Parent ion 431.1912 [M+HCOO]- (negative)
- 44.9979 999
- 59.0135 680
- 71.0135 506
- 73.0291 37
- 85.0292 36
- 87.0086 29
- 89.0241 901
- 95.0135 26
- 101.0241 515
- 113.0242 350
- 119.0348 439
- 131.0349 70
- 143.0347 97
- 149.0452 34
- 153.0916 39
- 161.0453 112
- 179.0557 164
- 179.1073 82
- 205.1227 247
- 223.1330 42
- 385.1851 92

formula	C19H30O8
fragments	205.1227 C13H17O2-, 119.0348 C4H7O4-, 113.0242 C5H5O3-, 101.0241 C4H5O3-, 89.0241 C3H5O3-, 71.0135 C3H3O2-, 59.0135 C2H3O2-, 44.9979 CHO2-
diagnostic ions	113.0242 = hexuronic-acid or hexose ring fragment, 59.0135 = acetate or sugar cross-ring ion
np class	Terpenoids / Apocarotenoids / Megastigmanes
smiles	CC1=CC(=O)CC(C)(C)C1C=CC(CO)OC1OC(CO)C(O)C(O)C1O
reported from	Opuntia ficus-indica
instrument	Orbitrap ID-X
collision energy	NCE 30%
